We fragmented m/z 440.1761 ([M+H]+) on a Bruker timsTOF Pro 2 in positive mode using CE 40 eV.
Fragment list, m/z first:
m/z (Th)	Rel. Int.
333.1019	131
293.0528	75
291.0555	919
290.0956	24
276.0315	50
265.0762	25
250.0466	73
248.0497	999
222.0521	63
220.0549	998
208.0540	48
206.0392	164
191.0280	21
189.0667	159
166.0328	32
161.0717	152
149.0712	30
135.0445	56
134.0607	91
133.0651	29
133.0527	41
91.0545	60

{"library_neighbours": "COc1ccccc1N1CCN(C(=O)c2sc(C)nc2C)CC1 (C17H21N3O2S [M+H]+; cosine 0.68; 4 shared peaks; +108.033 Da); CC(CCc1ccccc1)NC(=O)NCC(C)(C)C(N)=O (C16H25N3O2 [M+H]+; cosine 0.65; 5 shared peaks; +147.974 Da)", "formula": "C22H25N5O3S", "smiles": "COc1ccc(-c2nnc(SCC(=O)NC(=O)NCc3ccccc3)n2C(C)C)cc1"}
